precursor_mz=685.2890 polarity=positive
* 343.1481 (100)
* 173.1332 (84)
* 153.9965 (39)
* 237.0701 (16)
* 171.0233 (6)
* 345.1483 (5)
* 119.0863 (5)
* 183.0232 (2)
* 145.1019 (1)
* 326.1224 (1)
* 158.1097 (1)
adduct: [2M+H]+
neutral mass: 342.1402
formula: C19H22N2O2S
fragments: 173.1332 C13H17+; 153.9965 C6H4NO2S+; 119.0863 C9H11+
smiles: Cc1cccc(C2CCCCN2C(=O)c2cc(C(N)=O)cs2)c1C
instrument: Bruker timsTOF Pro 2
collision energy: stepped 20/40/60 eV
ccs: 247.8
